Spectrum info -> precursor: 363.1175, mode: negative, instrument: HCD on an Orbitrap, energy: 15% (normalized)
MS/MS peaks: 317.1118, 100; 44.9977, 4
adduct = [M+HCOO]-
formula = C14H17F3N2O3
fragments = 317.1118 C14H16F3N2O3-
rdbe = 6
groups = alcohol; urea; benzene ring; piperidine; trifluoromethyl
smiles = CC1(O)CCN(C(=O)Nc2ccc(OC(F)(F)F)cc2)CC1
